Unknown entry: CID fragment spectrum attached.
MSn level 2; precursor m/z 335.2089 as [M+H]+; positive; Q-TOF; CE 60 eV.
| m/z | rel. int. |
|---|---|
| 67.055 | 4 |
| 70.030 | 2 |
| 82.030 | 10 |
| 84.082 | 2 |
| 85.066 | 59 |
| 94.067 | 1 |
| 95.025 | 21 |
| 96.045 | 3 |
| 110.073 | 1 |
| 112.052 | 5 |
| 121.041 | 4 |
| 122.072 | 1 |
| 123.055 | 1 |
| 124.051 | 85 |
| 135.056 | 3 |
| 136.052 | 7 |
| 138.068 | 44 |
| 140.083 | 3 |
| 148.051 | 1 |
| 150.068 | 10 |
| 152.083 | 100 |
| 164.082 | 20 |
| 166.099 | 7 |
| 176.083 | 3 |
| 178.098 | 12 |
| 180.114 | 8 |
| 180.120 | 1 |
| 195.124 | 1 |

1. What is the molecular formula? C17H26N4O3
2. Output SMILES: c1(OCC)ccnc(N2CCCN(C(=O)C3CCCCO3)CC2)n1
3. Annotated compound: 1-(4-ethoxypyrimidin-2-yl)-4-(oxane-2-carbonyl)-1,4-diazepane
